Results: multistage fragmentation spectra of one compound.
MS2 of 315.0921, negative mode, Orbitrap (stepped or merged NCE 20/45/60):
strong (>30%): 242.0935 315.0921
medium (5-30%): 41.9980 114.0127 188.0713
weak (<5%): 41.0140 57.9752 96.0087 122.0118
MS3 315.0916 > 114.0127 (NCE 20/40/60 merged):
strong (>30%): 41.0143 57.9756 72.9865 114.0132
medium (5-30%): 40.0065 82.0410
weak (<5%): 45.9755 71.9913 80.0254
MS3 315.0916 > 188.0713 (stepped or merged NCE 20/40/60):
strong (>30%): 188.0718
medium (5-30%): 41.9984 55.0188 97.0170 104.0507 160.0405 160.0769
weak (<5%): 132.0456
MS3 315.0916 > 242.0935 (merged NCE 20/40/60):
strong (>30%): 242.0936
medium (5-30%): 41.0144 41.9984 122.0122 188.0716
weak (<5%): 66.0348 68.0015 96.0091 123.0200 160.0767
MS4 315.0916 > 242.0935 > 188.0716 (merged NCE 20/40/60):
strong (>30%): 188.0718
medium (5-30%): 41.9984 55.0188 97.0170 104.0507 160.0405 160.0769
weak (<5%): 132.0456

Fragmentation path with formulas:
C15H15N4O2S- -(C12H11NO2)-> C3H4N3S-
C15H15N4O2S- -(C4H5N3S)-> C11H10NO2-
Q: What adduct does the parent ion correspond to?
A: [M-H]-
Q: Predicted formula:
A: C15H16N4O2S
Q: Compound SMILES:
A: Cc1nnc(NC(=O)C2CC(=O)N(Cc3ccccc3)C2)s1
